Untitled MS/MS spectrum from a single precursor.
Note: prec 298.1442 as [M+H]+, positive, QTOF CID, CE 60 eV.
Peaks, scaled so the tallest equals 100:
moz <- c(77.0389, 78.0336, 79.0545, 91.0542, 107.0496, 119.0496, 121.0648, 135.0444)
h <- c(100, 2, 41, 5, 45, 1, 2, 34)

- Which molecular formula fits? C18H19NO3
- Deduced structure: Cc1ccc(C(=O)N2CCC(Oc3ccccc3)C2)cc1O
